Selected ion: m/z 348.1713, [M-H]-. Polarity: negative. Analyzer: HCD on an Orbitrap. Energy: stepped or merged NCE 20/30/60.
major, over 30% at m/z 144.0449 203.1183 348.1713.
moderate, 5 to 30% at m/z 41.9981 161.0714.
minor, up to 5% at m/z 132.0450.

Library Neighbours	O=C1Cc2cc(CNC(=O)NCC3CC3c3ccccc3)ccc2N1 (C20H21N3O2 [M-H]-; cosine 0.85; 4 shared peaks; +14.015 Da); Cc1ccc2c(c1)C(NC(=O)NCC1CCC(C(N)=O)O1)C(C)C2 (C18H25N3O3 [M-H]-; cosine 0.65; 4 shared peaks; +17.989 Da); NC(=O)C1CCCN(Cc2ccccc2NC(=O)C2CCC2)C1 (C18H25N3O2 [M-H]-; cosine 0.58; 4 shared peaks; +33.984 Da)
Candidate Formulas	C11H21F2N9O2 (-0.1 ppm), C13H27N5O4S (+0.6 ppm), C21H23N3O2 (-1.3 ppm), C16H23F4N3O (+2.4 ppm), C18H24FN3O3 (-4.6 ppm); 20 CHNOPSFCl formulas within 5 ppm
Formula	C21H23N3O2
Diagnostic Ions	41.9981 = cyanate
Groups	lactam, urea, benzene ring
Smiles	O=C1Cc2cc(CNC(=O)NC3CCCCc4ccccc43)ccc2N1
